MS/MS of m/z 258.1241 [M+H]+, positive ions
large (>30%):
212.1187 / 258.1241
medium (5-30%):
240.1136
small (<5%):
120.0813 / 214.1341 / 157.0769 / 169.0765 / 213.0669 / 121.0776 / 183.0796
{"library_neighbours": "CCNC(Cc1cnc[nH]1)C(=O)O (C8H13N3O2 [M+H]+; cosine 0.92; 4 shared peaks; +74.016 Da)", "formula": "C14H15N3O2", "neutral_losses": "H2O (water) to 240.1136; CH2O2 (formic acid (or H2O + CO)) to 212.1187", "smiles": "CCN(Cc1ccccn1)c1cccc(C(=O)O)n1", "instrument": "Bruker timsTOF Pro 2", "collision_energy": "20 eV", "ccs": "152.6"}
